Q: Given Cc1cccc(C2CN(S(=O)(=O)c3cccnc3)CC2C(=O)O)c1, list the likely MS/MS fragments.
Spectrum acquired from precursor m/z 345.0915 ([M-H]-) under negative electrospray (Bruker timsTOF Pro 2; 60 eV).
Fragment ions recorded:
s [over 30%]:
131.0867; 78.0354; 129.0700; 141.9964
m [5 to 30%]:
93.0457; 157.0066
CCS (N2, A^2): 180.7
